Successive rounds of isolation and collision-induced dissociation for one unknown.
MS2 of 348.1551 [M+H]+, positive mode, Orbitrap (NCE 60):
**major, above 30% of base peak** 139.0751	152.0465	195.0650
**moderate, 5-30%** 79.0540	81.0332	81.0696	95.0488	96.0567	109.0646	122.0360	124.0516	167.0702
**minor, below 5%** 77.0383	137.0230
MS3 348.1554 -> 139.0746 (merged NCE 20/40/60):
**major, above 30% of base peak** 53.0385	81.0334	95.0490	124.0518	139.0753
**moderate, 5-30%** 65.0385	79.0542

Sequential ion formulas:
C17H22N3O5+ -(C9H11N3O3)-> C8H11O2+
Q: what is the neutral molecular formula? C17H21N3O5
Translate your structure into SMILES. COc1cc(C(=O)NCc2nc(=O)c(C)c(C)[nH]2)cc(OC)c1OC
